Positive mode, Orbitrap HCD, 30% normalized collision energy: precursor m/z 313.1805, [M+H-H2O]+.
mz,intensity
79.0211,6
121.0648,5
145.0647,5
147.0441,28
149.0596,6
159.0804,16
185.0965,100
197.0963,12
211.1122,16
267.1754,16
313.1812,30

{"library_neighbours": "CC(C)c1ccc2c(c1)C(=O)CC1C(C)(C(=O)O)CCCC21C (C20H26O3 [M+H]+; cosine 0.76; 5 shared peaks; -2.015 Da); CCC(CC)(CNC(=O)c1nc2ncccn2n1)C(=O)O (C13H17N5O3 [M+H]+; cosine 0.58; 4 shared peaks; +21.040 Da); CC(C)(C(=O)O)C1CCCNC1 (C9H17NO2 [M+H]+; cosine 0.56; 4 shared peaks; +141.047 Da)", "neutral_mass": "330.1831", "formula": "C20H26O4", "smiles": "CC(C)(O)c1ccc2c(c1)C(=O)CC1C(C)(C(=O)O)CCCC21C", "name": "15-Hydroxy-7-oxodehydroabietic acid"}
